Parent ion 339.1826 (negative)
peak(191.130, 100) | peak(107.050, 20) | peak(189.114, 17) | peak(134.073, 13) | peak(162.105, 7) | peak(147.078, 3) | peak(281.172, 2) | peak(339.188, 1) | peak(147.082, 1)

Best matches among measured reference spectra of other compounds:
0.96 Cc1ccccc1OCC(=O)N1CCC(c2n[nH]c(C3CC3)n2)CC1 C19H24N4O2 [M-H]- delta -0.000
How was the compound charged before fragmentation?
[M-H]-
Exact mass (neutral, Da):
340.1899
Formula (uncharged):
C19H24N4O2
What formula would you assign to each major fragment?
191.130 C10H15N4-; 189.114 C10H13N4-; 162.105 C9H12N3-; 134.073 C7H8N3-; 107.050 C7H7O-
Candidate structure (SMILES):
Cc1cccc(OCC(=O)N2CCC(c3n[nH]c(C4CC4)n3)CC2)c1
Which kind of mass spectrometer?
Bruker timsTOF Pro 2
CE:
40 eV
Collision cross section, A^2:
193.8
